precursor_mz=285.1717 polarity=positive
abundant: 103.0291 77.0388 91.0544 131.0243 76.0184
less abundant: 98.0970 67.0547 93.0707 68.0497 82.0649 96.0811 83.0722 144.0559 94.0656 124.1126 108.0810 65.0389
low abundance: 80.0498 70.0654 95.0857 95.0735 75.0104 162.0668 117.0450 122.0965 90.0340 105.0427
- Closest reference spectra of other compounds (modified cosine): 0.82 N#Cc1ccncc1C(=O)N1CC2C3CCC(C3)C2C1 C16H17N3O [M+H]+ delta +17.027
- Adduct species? [M+H]+
- Possible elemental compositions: C8H22ClFN8 (+1.5 ppm), C16H20N4O (+2.5 ppm), C12H25FO6 (+3.2 ppm), C11H20F4N4 (+7.1 ppm), C12H26ClFN2O2 (-8.0 ppm); 16 CHNOPSFCl formulas within 10 ppm
- What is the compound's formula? C16H20N4O
- Can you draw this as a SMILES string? C1C(N(C)C(=O)c2cnccc2C#N)CC2CCC1N2C
- Which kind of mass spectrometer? Bruker timsTOF Pro 2
- Collision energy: 60 eV
- Collision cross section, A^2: 169.4
